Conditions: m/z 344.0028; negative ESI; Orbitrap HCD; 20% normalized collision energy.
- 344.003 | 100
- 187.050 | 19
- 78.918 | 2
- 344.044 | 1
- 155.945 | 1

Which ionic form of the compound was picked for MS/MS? [M-H]-. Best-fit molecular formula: C15H12BrN3O2. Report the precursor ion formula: C15H11BrN3O2-. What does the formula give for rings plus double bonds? 11. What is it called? 5-BROMO-N-(2-OXO-1,2,3,4-TETRAHYDROQUINOLIN-6-YL)PYRIDINE-3-CARBOXAMIDE. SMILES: O=C1CCc2cc(NC(=O)c3cncc(Br)c3)ccc2N1.
